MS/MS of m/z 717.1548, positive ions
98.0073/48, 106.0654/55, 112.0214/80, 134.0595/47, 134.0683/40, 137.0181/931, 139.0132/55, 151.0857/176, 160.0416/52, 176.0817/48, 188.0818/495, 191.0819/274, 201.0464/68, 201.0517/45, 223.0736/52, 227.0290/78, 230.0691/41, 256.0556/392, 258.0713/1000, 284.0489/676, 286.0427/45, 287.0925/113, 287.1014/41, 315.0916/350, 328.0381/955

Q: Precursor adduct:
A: [2M+H]+
Q: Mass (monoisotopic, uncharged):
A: 358.0736
Q: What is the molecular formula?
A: C16H14N4O4S
Q: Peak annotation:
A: 284.0489 C14H10N3O2S+; 176.0817 C9H10N3O+; 151.0857 C8H11N2O+; 134.0595 C8H8NO+; 106.0654 C7H8N+
Q: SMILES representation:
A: CNC(=O)c1ccc(NC(=O)Cn2c(-c3cccs3)noc2=O)cc1
Q: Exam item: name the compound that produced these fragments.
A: N-methyl-4-{2-[5-oxo-3-(thiophen-2-yl)-4,5-dihydro-1,2,4-oxadiazol-4-yl]acetamido}benzamide
Q: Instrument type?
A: Bruker timsTOF Pro 2
Q: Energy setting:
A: 60 eV
Q: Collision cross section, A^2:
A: 264.0
